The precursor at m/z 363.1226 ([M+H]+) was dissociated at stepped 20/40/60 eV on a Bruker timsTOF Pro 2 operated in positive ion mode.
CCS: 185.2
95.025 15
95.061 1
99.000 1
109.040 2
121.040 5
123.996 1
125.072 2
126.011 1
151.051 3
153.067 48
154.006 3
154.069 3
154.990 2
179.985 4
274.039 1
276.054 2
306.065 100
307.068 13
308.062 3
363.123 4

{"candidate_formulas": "C17H19ClN4O3 (+2.1 ppm), C17H24ClFO3S (+9.5 ppm), C13H21F3O8 (-9.7 ppm); 118 CHNOPSFCl formulas within 10 ppm", "formula": "C17H19ClN4O3", "precursor_ion": "C17H20ClN4O3+", "rdbe": "10", "groups": "amide; methoxy; benzene ring; pyrazole; aryl chloride", "smiles": "COCCn1cc(C(=O)Nc2ccc(Cl)c(C(=O)NC3CC3)c2)cn1", "name": "N-[4-chloro-3-(cyclopropylcarbamoyl)phenyl]-1-(2-methoxyethyl)-1H-pyrazole-4-carboxamide"}
